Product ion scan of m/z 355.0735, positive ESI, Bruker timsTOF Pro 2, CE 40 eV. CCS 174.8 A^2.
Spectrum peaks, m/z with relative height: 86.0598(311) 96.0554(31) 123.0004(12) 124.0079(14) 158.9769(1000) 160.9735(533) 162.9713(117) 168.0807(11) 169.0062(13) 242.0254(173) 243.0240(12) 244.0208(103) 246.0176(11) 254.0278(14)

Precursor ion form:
[M+H]+
Formula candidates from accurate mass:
C10H19Cl2F3N4S (+0.8 ppm), C15H16Cl2N4O2 (+3.4 ppm), C9H21F2N2O4PS2 (+3.9 ppm), C18H11F5O2 (-4.8 ppm), C10H16Cl2F4N4O (+7.0 ppm); 140 CHNOPSFCl formulas within 10 ppm
Give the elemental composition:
C15H16Cl2N4O2
Which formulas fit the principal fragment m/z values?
242.0254 C10H10Cl2N3+; 158.9769 C7H5Cl2+; 96.0554 C4H6N3+; 86.0598 C4H8NO+
Double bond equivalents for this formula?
9
Moieties:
amide; secondary amine; benzene ring; morpholine; pyrazole; aryl chloride
Give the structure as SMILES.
O=C(Nc1ccnn1Cc1cccc(Cl)c1Cl)C1CNCCO1
